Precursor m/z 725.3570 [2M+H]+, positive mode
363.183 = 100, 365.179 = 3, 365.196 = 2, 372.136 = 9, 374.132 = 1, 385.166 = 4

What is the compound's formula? C21H22N4O2. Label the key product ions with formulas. 363.183 C21H23N4O2+. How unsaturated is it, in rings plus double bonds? 13. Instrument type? Bruker timsTOF Pro 2. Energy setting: 20 eV. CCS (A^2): 264.0.
